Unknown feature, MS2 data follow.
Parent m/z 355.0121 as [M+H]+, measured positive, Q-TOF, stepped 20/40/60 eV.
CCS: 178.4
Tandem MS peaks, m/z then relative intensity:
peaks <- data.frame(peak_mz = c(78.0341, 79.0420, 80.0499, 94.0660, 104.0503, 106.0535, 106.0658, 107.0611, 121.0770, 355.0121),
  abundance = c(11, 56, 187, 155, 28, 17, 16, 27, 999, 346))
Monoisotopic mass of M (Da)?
354.0038
Elemental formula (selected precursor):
C14H16BrN2O2S+
Assign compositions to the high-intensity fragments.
121.0770 C7H9N2+, 94.0660 C6H8N+, 80.0499 C5H6N+, 79.0420 C5H5N+
How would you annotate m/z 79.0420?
C5H5N+
Single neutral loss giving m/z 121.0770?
C7H7BrO2S
Neutral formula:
C14H15BrN2O2S
Ring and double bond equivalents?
8
What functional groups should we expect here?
sulfonamide, benzene ring, pyridine, aryl bromide
Inferred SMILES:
Cc1cc(Br)cc(S(=O)(=O)NC(C)c2ccncc2)c1
